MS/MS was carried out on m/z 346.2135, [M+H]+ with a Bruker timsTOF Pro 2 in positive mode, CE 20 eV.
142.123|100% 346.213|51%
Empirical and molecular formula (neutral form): C19H27N3O3
Top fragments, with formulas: 142.123 C8H16NO+
Exam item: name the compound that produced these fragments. 2-(2,6-dimethylmorpholin-4-yl)-N-[2-(2-oxopyrrolidin-1-yl)phenyl]propanamide
Structural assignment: CC1CN(C(C)C(=O)Nc2ccccc2N2CCCC2=O)CC(C)O1
